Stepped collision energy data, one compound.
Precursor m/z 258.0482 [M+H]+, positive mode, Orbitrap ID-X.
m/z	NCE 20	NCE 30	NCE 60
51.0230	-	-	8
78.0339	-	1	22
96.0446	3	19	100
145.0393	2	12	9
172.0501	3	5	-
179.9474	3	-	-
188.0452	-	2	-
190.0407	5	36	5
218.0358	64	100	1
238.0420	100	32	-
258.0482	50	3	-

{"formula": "C10H6F3N3O2", "smiles": "O=C(O)c1cnn(-c2ccccn2)c1C(F)(F)F"}
